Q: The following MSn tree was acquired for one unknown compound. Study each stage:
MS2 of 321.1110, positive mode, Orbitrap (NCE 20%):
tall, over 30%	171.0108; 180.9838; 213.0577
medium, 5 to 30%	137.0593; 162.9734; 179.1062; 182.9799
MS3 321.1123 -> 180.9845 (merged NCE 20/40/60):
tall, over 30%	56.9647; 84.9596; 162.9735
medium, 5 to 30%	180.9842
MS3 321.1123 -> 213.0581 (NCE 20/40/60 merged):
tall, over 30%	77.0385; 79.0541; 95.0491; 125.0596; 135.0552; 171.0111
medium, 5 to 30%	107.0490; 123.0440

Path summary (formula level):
C12H21N2O6S+ -(C2H8N2O3)-> C10H13O3S+
Adduct	[M+NH4]+
Formula	C12H17NO6S
Smiles	Cc1cc(S(=O)(=O)NOCC(=O)O)ccc1OC(C)C
